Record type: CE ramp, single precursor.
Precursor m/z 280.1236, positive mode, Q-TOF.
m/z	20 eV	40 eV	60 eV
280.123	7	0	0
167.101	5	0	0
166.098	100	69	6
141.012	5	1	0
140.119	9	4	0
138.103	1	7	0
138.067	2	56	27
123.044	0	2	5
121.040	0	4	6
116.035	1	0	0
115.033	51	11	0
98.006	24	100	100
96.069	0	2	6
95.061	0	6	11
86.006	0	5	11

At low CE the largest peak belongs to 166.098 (C8H12N3O+); by high CE, 98.006 (C4H4NS+) is largest.
ADDUCT: [M+H]+
FRAGMENTS: 166.098 C8H12N3O+; 138.067 C6H8N3O+; 115.033 C4H7N2S+; 98.006 C4H4NS+; 95.061 C5H7N2+; 86.006 C3H4NS+
FORMULA: C12H17N5OS
SMILES: CCn1nc(C)c(NC(=O)NCc2nccs2)c1C
